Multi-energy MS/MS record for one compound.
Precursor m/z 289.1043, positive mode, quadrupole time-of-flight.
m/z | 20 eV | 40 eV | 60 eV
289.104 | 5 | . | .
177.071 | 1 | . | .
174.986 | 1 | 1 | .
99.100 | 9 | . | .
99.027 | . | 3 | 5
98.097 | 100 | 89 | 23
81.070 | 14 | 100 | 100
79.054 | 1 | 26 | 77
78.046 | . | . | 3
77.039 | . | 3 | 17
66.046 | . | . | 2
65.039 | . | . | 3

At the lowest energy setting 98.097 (C6H12N+) is the base peak; at the highest, 81.070 (C6H9+) is.
Q: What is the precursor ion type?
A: [M+H]+
Q: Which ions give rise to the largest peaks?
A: 98.097 C6H12N+, 81.070 C6H9+, 79.054 C6H7+, 77.039 C6H5+
Q: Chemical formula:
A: C12H20N2O2S2
Q: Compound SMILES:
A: CCc1ccc(S(=O)(=O)NC2(CN)CCCC2)s1
